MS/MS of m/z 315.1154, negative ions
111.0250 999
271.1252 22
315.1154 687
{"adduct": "[M-H]-", "candidate_formulas": "C17H17FN2O3 (+1.1 ppm), C12H18ClFN6O (+3.8 ppm), C14H24ClF3S (-4.0 ppm); 26 CHNOPSFCl formulas within 5 ppm", "formula": "C17H17FN2O3", "smiles": "OC(=O)c1ccc(N2CCC(Oc3ccc(F)cc3)CC2)nc1", "name": "6-[4-(4-fluorophenoxy)piperidin-1-yl]pyridine-3-carboxylic acid", "instrument": "Orbitrap ID-X", "collision_energy": "NCE 20%"}
